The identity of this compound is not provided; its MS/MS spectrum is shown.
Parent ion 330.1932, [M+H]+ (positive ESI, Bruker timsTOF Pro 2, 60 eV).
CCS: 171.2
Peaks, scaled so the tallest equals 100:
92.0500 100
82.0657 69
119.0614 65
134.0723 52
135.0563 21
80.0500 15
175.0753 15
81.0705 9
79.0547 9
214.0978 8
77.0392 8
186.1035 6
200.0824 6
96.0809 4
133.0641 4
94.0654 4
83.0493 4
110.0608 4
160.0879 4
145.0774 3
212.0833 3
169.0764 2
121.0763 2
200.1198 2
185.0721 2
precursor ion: C17H24N5O2+
formula: C17H23N5O2
smiles: CCNC(=O)N1CCC(Cc2nc(-c3cccc(C)n3)no2)CC1
